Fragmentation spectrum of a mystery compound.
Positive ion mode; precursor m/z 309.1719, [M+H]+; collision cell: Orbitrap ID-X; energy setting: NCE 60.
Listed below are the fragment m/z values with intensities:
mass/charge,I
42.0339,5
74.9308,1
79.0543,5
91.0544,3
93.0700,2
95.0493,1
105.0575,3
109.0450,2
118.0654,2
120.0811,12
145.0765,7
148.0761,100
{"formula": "C18H20N4O", "name": "4-(DIMETHYLAMINO)-N-[(1-METHYL-1H-INDAZOL-3-YL)METHYL]BENZAMIDE", "smiles": "CN(C)c1ccc(C(=O)NCc2nn(C)c3ccccc23)cc1"}
